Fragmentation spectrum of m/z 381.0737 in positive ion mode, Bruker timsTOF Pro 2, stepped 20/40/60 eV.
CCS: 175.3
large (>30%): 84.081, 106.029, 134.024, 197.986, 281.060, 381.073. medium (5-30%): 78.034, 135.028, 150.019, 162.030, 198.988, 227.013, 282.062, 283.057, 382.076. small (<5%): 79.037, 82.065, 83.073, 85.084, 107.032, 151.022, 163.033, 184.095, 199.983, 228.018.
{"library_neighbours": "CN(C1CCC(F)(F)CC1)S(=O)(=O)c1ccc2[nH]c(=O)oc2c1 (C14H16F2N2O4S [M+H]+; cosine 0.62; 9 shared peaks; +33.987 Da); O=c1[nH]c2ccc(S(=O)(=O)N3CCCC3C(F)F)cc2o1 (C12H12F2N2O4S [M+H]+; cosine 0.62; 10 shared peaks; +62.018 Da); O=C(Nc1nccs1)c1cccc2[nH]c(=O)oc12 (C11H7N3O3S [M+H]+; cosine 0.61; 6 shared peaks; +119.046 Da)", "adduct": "[M+H]+", "formula": "C14H15F3N2O5S", "fragments": "197.986 C7H4NO4S+, 106.029 C6H4NO+, 84.081 C5H10N+, 78.034 C5H4N+", "groups": "sulfonamide, benzene ring, piperidine, trifluoromethyl", "smiles": "O=c1[nH]c2ccc(S(=O)(=O)N3CCCC(OCC(F)(F)F)C3)cc2o1"}
